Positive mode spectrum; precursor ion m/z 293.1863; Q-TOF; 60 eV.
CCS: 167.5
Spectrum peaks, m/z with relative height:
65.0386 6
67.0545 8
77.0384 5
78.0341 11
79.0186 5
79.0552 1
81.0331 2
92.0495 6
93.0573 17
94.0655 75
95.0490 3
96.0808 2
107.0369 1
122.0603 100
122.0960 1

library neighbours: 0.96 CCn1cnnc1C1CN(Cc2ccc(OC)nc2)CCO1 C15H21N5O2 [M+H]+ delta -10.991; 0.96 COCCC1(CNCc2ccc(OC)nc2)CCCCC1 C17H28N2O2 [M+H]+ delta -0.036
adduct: [M+H]+
neutral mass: 292.1787
formula: C16H24N2O3
smiles: C1CC(O)C(C2CCCN2Cc2ccc(OC)nc2)CO1
